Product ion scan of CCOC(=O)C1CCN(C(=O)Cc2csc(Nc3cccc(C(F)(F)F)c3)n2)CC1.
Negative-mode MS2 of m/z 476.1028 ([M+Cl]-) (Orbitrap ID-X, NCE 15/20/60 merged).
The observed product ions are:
Ion m/z | Abundance
128.0710 | 0.233
185.0323 | 1.000
283.0151 | 0.135
440.1262 | 0.460
